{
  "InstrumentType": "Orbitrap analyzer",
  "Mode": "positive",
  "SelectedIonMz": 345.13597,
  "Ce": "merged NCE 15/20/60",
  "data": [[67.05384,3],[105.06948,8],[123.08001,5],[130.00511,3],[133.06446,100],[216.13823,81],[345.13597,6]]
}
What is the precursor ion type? [M+H]+
What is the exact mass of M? 344.1292
Proposed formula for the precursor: C19H22ClN2O2+
Peak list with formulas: 216.13823 C14H18NO+; 133.06446 C9H9O+; 105.06948 C8H9+
Propose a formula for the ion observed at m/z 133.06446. C9H9O+
What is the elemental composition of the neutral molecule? C19H21ClN2O2
In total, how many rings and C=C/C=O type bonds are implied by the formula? 10
Annotation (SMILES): C(=O)(c1ccc(C)c(C)c1)N1CCC(Oc2ncccc2Cl)CC1
